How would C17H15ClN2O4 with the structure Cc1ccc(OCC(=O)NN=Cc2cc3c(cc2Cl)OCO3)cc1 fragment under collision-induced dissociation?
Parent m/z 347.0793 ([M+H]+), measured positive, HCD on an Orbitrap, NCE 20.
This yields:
strong (>30%): 121.0648 [C8H9O+] 211.0271 [C9H8ClN2O2+] 239.0221 [C10H8ClN2O3+] 347.0797 [C17H16ClN2O4+]
medium (5-30%): 182.0006 [C8H5ClNO2+] 199.0271 [C8H8ClN2O2+] 240.0300 329.0689 [C17H14ClN2O3+]
